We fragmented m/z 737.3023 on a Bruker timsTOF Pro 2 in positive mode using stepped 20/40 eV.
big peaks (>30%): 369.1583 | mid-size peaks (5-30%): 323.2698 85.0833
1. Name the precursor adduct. [2M+H]+
2. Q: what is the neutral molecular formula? C19H20N4O4
